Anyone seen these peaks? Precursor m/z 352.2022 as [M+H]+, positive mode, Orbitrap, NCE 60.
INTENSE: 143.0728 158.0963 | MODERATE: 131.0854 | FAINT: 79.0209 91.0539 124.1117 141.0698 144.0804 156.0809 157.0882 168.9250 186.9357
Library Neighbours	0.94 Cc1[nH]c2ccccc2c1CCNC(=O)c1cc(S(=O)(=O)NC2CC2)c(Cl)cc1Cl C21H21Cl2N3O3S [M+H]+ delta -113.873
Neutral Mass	351.1947
Formula	C21H25N3O2
Fragments	158.0963 C11H12N+, 157.0882 C11H11N+, 143.0728 C10H9N+, 91.0539 C7H7+
Groups	imide; urea; benzene ring; indole; pyrrolidine
Smiles	Cc1cccc2c(CCN3C(=O)C4CC5CCCCC5N4C3=O)c[nH]c12
